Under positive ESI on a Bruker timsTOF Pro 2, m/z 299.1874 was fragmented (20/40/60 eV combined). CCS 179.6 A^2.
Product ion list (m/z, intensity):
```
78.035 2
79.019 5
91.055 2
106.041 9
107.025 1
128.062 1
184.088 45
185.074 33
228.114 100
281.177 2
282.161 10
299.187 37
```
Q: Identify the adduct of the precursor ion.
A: [M+H]+
Q: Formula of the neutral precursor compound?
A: C17H22N4O
Q: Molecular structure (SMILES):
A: CC1(C)CN(C(=O)c2cc(Cc3ccccc3)n[nH]2)CCN1
